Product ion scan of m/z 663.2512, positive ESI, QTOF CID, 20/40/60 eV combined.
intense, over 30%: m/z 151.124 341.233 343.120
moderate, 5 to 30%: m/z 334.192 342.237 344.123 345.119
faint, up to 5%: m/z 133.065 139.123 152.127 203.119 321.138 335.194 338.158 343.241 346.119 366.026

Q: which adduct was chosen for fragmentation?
[2M+Na]+
What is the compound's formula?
C15H20N4O2S
Proposed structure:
C1CC1CNC(=O)C1CSCN1C(=O)c1cc(C2CC2)[nH]n1
